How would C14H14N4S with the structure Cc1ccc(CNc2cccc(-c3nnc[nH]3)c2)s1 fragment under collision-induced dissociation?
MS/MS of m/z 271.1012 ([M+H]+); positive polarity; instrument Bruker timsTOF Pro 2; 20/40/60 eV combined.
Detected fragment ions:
30-100%	111.0268 [C6H7S+], 173.0828 [C9H9N4+]
5-30%	77.0389 [C6H5+], 78.0464 [C6H6+], 133.0638, 271.1015 [C14H15N4S+]
Collision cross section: 161.2
